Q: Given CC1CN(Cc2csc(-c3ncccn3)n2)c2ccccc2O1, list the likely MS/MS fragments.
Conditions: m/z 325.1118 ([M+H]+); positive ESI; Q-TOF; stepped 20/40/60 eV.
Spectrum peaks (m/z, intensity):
[325.1125,0.812] = C17H17N4OS+
[178.0325,0.091]
[176.0285,1.000] = C8H6N3S+
[162.0915,0.029] = C10H12NO+
[149.0841,0.135]
[120.0448,0.163] = C7H6NO+
[106.0403,0.121]
[70.9951,0.213]
Ion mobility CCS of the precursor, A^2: 172.0
